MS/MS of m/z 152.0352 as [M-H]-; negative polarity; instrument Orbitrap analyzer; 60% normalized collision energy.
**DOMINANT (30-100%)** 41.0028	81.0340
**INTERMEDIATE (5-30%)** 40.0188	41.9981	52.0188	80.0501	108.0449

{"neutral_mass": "153.0426", "precursor_ion": "C7H6NO3-", "formula": "C7H7NO3", "rdbe": "5", "groups": "carboxylic acid", "smiles": "O=C(O)c1ocnc1C1CC1"}
